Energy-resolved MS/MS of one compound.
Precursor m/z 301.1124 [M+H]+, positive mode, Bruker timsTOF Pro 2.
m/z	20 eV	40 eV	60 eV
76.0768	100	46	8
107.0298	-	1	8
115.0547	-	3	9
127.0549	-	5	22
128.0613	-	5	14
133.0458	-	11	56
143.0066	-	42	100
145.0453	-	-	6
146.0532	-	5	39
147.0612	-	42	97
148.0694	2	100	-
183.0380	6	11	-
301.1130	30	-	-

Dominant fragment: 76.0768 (C3H10NO+) at low energy, 143.0066 (C7H5ClF+) at high energy.
Q: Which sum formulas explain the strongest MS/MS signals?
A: 183.0380 C10H9ClF+; 148.0694 C10H9F+; 147.0612 C10H8F+; 146.0532 C10H7F+; 143.0066 C7H5ClF+; 133.0458 C9H6F+; 128.0613 C10H8+; 76.0768 C3H10NO+
Q: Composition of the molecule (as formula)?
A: C14H18ClFN2O2
Q: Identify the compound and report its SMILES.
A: CN(CCO)C(=O)NC1CC(c2ccc(F)c(Cl)c2)C1
Q: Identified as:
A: 1-[3-(3-chloro-4-fluorophenyl)cyclobutyl]-3-(2-hydroxyethyl)-3-methylurea
